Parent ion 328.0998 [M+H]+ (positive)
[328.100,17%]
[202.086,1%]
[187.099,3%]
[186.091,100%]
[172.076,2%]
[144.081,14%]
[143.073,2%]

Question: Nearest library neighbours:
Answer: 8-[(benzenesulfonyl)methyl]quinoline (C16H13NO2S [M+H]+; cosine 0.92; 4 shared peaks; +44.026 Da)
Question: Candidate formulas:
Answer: C10H13N7O6 (-0.6 ppm), C18H17NO3S (-1.2 ppm), C11H11F6N5 (+2.0 ppm), C10H19ClFN5O2S (-2.1 ppm), C9H17F4NO7 (-4.9 ppm); 32 CHNOPSFCl formulas within 5 ppm
Question: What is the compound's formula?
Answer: C18H17NO3S
Question: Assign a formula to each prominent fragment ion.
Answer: 186.091 C12H12NO+; 144.081 C10H10N+
Question: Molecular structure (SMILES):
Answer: Cc1noc(C)c1C(c1ccccc1)S(=O)(=O)c1ccccc1
Question: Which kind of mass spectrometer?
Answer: Orbitrap ID-X
Question: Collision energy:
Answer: merged NCE 20/30/60
